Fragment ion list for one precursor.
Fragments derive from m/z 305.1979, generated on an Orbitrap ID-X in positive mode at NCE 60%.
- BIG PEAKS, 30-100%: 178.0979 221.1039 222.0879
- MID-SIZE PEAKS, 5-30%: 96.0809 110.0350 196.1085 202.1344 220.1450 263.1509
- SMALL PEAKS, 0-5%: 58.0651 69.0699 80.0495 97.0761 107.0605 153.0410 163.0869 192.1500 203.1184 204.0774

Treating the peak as [M+H]+ leaves a neutral of 305.1979 - 1.0073 = 304.1906 Da.
Searched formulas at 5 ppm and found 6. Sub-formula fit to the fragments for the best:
C9H24N10S 0.0 ppm, 7%
C13H25FN4O3 -1.5 ppm, 7%
C16H24N4O2 +2.3 ppm, 79%
C14H29N2O3P -3.1 ppm, 7%
On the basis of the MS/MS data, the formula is C16H24N4O2 (+2.3 ppm; 7 rings and double bonds).
Peak-by-peak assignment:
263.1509 C13H19N4O2+, loss of propene (C3H6)
221.1039 C10H13N4O2+, loss of C6H12
204.0774 C10H10N3O2+, loss of C6H15N
69.0699 C5H9+, loss of C11H16N4O2
Substructures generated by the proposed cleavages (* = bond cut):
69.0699 *C1CCCC1
Spectrum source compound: CCCn1c(=O)c2[nH]c(C3CCCC3)nc2n(CCC)c1=O, C16H24N4O2.
